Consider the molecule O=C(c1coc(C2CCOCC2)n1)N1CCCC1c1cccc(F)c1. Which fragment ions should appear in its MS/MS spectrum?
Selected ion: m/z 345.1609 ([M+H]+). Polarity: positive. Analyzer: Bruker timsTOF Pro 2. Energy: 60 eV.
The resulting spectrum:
Mz 180.0662 Int 8,
Mz 152.0714 Int 10,
Mz 150.0557 Int 13,
Mz 149.0770 Int 10,
Mz 147.0609 Int 8,
Mz 134.0555 Int 25,
Mz 133.0464 Int 8,
Mz 129.0710 Int 8,
Mz 128.0625 Int 10,
Mz 127.0553 Int 7,
Mz 122.0607 Int 10,
Mz 109.0453 Int 100,
Mz 106.0658 Int 7,
Mz 94.0657 Int 14,
Mz 83.0295 Int 5,
Mz 77.0391 Int 5
